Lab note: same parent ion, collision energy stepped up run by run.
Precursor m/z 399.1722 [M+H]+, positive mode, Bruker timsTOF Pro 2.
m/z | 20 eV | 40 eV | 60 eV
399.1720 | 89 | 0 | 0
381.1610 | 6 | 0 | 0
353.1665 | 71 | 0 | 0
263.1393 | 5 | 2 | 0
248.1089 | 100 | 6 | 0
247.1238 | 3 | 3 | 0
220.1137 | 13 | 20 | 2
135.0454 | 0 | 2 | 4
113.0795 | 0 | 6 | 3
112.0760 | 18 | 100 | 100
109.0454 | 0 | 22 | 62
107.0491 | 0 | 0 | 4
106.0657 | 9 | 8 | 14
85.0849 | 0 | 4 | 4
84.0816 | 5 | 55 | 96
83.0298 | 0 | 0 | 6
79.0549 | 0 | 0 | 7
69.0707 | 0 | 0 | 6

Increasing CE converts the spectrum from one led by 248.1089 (C14H15FNO2+) to one led by 112.0760 (C6H10NO+).
{"formula": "C22H23FN2O4", "name": "(2R)-2-({1-[2-(4-fluorophenyl)acetyl]piperidin-3-yl}formamido)-2-phenylacetic acid", "smiles": "O=C(NC(C(=O)O)c1ccccc1)C1CCCN(C(=O)Cc2ccc(F)cc2)C1"}
